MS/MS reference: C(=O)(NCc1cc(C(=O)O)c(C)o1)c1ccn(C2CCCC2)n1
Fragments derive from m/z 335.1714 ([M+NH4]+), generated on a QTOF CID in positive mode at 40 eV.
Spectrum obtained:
{318.1432=100 274.1167=66 164.0705=58 335.1699=55 286.1171=52 196.1096=34 273.1092=32 303.1436=21 182.0929=20 123.0557=15 152.0823=14 246.0885=12 177.0915=11 290.1118=7 217.1215=7 150.0666=7 140.0823=7 181.1089=6 82.0289=6 190.0982=5}
Collision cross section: 170.4
